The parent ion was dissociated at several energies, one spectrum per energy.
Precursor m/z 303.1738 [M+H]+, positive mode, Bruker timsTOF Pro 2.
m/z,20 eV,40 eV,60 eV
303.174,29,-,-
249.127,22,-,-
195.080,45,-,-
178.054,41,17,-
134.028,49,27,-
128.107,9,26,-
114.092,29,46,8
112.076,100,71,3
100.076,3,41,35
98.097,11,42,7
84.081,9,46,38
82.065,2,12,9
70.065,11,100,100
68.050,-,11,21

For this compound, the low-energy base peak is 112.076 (C6H10NO+) and the high-energy base peak is 70.065 (C4H8N+).
- Peak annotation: 249.127 C10H21N2O3S+, 195.080 C6H15N2O3S+, 178.054 C6H12NO3S+, 134.028 C4H8NO2S+, 114.092 C6H12NO+, 112.076 C6H10NO+, 100.076 C5H10NO+, 98.097 C6H12N+
- What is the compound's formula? C14H26N2O3S
- Any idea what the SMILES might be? CC1CN(S(=O)(=O)N(CC2CC2)CC2CC2)C(C)CO1
